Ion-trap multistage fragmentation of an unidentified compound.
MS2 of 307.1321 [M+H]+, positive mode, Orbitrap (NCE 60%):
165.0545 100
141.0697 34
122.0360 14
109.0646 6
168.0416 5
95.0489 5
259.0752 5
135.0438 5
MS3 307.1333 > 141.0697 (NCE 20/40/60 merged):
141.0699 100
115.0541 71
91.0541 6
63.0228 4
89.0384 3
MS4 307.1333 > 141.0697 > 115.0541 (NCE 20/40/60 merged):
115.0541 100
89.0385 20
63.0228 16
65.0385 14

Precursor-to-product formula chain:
C20H19O3+ -(C9H10O3)-> C11H9+ -(C2H2)-> C9H7+
formula	C20H18O3
smiles	COc1ccc(C(=O)Cc2ccc3ccccc3c2)c(OC)c1
